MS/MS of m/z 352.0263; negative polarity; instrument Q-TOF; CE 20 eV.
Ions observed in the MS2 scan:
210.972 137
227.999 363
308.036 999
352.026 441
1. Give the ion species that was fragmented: [M-H]-
2. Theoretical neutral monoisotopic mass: 353.0334
3. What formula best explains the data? C15H13Cl2N3O3
4. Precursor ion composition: C15H12Cl2N3O3-
5. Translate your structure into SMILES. O=C(O)Cn1ccc(NC(=O)C2CC2c2ccc(Cl)cc2Cl)n1
